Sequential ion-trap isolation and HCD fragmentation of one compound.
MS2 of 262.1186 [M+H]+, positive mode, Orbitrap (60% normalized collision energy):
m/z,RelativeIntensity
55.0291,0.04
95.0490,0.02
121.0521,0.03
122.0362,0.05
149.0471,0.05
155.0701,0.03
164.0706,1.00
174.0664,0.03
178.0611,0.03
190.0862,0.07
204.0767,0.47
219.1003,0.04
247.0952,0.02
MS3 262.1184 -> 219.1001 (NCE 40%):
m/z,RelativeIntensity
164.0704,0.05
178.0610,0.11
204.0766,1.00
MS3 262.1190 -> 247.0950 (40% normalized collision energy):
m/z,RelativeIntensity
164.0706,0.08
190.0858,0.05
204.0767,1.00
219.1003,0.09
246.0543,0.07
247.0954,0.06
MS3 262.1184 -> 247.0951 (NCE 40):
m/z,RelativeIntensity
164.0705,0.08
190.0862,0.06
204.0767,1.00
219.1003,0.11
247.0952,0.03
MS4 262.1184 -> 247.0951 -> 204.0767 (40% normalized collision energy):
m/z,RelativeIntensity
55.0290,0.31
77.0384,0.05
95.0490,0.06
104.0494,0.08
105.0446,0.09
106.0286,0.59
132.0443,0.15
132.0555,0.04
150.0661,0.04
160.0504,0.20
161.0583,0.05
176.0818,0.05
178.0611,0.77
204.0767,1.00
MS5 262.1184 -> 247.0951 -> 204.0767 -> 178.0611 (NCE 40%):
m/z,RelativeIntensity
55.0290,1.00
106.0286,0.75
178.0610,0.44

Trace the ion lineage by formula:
C13H16N3O3+ -(C2H3O)-> C11H13N3O2+
C13H16N3O3+ -(CH3)-> C12H13N3O3+ -(C2H3O)-> C10H10N3O2+ -(C2H2)-> C8H8N3O2+
1. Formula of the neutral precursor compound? C13H15N3O3
2. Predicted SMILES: COc1cc(OC)cc(-c2nnc3n2CCOC3)c1
